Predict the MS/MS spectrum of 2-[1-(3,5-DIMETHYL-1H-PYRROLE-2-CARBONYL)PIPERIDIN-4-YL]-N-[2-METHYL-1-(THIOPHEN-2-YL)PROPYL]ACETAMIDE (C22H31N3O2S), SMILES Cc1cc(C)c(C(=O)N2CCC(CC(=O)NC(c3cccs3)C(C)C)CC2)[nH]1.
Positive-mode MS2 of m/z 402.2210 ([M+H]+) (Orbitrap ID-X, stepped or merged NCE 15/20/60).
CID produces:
mz,intensity,formula
55.0539,40,C4H7+
82.0647,54,C5H8N+
97.0102,348,C5H5S+
111.0259,37,
122.0596,97,C7H8NO+
126.0909,146,C7H12NO+
139.0571,705,C8H11S+
263.1573,43,C15H23N2S+
281.1681,999,C15H25N2OS+
402.2207,42,C22H32N3O2S+
